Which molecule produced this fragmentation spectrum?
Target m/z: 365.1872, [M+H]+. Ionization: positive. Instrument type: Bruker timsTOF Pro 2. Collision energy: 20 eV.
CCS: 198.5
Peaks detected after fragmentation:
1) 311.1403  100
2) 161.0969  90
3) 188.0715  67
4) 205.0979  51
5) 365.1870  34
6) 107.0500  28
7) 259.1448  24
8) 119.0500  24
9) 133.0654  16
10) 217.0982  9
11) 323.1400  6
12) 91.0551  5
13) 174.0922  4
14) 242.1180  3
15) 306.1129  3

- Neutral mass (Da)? 364.1787
- State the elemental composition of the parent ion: C22H25N2O3+
- List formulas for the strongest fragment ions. 311.1403 C18H19N2O3+, 205.0979 C11H13N2O2+, 188.0715 C11H10NO2+, 161.0969 C11H13O+, 107.0500 C7H7O+
- Formula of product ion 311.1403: C18H19N2O3+
- Which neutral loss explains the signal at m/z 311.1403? C4H6
- Are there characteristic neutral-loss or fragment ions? 91.0551 = benzyl/tropylium
- What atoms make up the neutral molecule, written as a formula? C22H24N2O3
- Total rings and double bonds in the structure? 12
- Key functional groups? amide, lactam, benzene ring
- Structure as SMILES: CC1(C)C(=O)Nc2cc(C(=O)NCc3ccccc3OCC3CC3)ccc21
